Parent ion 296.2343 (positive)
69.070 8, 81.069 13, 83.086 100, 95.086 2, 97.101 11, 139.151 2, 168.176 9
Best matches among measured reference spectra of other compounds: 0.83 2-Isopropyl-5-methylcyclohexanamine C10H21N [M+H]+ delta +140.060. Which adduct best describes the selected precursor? [M+H]+. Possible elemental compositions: C13H30FN3O3 (-0.3 ppm), C16H29N3O2 (+3.5 ppm), C11H30ClN7 (+6.4 ppm); 6 CHNOPSFCl formulas within 10 ppm. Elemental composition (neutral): C16H29N3O2. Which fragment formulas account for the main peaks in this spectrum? 168.176 C11H22N+; 97.101 C7H13+; 83.086 C6H11+; 81.069 C6H9+; 69.070 C5H9+. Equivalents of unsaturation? 4. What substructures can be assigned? methoxy, secondary amine. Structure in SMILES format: COC(C)c1noc(CNC2CCCCC2C(C)(C)C)n1. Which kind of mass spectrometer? Bruker timsTOF Pro 2. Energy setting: 40 eV. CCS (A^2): 174.4.
